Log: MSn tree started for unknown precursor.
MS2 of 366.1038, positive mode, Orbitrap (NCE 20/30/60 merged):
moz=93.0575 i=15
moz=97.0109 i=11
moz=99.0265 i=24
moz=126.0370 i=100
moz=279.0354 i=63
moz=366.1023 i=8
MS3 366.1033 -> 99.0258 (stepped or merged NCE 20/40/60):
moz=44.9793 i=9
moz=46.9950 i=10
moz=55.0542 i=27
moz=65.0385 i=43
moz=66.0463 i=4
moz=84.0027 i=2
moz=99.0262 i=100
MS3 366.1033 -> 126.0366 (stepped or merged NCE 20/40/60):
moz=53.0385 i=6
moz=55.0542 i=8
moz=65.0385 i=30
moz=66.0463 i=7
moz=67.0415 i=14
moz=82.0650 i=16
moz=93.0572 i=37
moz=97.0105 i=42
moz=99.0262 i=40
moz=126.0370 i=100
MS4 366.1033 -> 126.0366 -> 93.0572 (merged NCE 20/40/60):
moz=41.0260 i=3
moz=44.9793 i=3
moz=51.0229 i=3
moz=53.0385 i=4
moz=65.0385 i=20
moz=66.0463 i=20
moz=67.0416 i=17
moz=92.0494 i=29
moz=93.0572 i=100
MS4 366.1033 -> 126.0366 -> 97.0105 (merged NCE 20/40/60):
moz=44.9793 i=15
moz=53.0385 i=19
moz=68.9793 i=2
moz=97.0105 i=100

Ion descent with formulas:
C17H21ClN3O2S+ -(C12H14ClN3O2)-> C5H7S+
C17H21ClN3O2S+ -(C11H13ClN2O2)-> C6H8NS+ -(HS)-> C6H7N+
C17H21ClN3O2S+ -(C11H13ClN2O2)-> C6H8NS+ -(CH3N)-> C5H5S+
Q: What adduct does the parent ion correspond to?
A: [M+H]+
Q: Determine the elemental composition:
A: C17H20ClN3O2S
Q: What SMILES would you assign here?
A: O=C(NCC(c1cccs1)N1CCOCC1)Nc1cccc(Cl)c1
